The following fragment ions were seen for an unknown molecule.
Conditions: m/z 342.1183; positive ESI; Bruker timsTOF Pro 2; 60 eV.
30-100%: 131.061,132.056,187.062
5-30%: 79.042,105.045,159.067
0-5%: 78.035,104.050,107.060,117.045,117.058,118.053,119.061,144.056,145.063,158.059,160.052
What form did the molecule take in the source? [M+H]+
Ion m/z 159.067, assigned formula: C8H7N4+
Q: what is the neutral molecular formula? C14H14F3N5O2
What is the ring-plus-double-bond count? 9
2D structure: COC1(C(F)(F)F)CN(C(=O)Nc2cnn(-c3ccncc3)c2)C1
